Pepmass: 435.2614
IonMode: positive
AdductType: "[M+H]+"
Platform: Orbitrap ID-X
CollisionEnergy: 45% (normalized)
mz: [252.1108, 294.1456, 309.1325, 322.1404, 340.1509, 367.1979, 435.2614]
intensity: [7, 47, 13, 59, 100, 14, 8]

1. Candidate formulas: C23H30N8O (-0.3 ppm), C21H39ClN2O5 (-1.4 ppm), C22H42O4S2 (+3.8 ppm); 37 CHNOPSFCl formulas within 5 ppm
2. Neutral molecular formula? C23H30N8O
3. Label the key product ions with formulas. 367.1979 C18H23N8O+, 322.1404 C16H16N7O+, 309.1325 C15H15N7O+, 294.1456 C15H16N7+
4. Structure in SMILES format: CN(C)C(=O)c1cc2cnc(Nc3ccc(N4CCNCC4)cn3)nc2n1C1CCCC1
5. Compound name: Ribociclib
